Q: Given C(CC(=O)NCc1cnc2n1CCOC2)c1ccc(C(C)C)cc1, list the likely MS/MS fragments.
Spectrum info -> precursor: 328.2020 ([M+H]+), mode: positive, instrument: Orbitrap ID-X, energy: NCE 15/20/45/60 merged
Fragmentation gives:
- 95.060|0.05 <C5H7N2+>
- 109.076|0.12 <C6H9N2+>
- 125.071|0.09 <C6H9N2O+>
- 133.101|0.08 <C10H13+>
- 137.071|0.49 <C7H9N2O+>
- 138.079|0.06 <C7H10N2O+>
- 152.082|0.12 <C7H10N3O+>
- 328.202|1.00 <C19H26N3O2+>
